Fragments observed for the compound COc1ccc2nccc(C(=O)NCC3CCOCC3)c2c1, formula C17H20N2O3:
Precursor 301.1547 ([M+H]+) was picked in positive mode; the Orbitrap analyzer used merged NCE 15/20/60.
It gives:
(301.1546 100) "C17H21N2O3+",
(203.0813 9) "C11H11N2O2+",
(186.0548 10) "C11H8NO2+",
(176.0705 6),
(160.0755 20) "C10H10NO+",
(160.0627 3) "C9H8N2O+",
(159.0676 12) "C10H9NO+",
(158.0598 17) "C10H8NO+",
(145.0520 11) "C9H7NO+",
(117.0571 6) "C8H7N+"
